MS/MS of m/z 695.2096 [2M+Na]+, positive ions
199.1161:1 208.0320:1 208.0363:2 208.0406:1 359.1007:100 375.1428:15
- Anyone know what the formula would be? C19H16N2O4
- Major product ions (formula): 359.1007 C19H16N2NaO4+
- Best-matching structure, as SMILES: O=C(Cn1ccc2ccccc2c1=O)NCc1ccc2c(c1)OCO2
- MS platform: Bruker timsTOF Pro 2
- Which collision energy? 60 eV
- CCS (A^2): 247.3
